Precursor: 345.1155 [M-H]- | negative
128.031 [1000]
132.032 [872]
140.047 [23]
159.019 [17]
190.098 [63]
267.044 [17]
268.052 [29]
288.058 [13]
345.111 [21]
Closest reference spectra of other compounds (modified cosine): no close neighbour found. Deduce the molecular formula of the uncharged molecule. C17H16F2N4O2. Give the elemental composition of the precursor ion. C17H15F2N4O2-. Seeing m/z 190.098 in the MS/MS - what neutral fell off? C7H3F2NO. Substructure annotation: tertiary amine; urea; benzene ring; aryl fluoride. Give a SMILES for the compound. CN(C)Cc1noc2ccc(NC(=O)Nc3c(F)cccc3F)cc12. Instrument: Orbitrap ID-X. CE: NCE 20%.
